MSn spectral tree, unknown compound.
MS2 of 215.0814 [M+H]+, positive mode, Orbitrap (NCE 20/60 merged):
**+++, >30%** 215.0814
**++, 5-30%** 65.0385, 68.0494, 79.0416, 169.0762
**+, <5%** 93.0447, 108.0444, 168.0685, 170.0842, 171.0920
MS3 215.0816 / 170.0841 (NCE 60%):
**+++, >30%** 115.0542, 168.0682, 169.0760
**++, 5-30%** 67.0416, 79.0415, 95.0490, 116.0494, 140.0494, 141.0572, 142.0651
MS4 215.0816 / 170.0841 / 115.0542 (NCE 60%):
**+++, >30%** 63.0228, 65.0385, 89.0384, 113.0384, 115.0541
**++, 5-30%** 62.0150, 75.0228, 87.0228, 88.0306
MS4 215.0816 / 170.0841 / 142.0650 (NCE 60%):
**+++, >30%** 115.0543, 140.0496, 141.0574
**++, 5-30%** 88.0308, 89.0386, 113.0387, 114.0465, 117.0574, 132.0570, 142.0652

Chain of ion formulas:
C12H11N2O2+, minus CHO2 gives C11H10N2+, minus CH2N gives C10H8N+
Formula: C12H10N2O2
Smiles: O=C(O)c1ccc(Nc2cccnc2)cc1
